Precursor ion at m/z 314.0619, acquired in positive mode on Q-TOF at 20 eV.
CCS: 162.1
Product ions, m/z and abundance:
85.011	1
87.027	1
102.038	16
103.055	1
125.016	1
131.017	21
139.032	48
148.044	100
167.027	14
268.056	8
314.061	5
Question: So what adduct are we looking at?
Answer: [M+H]+
Question: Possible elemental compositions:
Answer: C14H14Cl2FN3 (-0.8 ppm), C14H16ClNO3S (+2.2 ppm), C12H18ClF2NS2 (+2.9 ppm), C10H16ClNO8 (-5.8 ppm), C15H6F3N5 (-9.3 ppm); 69 CHNOPSFCl formulas within 10 ppm
Question: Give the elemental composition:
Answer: C14H16ClNO3S
Question: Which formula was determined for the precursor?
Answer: C14H17ClNO3S+
Question: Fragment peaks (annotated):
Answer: 148.044 C5H10NO2S+, 139.032 C8H8Cl+, 131.017 C5H7O2S+
Question: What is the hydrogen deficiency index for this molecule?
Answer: 7
Question: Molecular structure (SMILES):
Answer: O=C(CCc1ccccc1Cl)NC1(C(=O)O)CCSC1
